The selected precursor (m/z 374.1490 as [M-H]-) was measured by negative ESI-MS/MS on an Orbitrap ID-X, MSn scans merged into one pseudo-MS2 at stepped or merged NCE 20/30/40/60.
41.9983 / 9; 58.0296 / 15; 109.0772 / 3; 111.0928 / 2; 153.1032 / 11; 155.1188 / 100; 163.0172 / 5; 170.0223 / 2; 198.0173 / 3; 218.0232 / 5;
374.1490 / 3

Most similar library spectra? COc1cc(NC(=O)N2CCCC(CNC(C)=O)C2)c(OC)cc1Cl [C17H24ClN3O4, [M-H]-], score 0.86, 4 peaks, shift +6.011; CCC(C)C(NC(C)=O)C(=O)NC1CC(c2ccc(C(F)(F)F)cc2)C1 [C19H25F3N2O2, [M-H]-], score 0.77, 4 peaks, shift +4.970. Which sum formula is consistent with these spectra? C17H21F4N3O2. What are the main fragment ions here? 218.0232 C9H4F4NO-; 163.0172 C7H3F4-; 155.1188 C8H15N2O-; 153.1032 C8H13N2O-; 58.0296 C2H4NO-; 41.9983 CNO-. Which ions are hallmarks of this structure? 41.9983 = cyanate. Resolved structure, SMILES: C(=O)(NCc1ccc(F)cc1C(F)(F)F)N1CCC(CNC(C)=O)CC1.
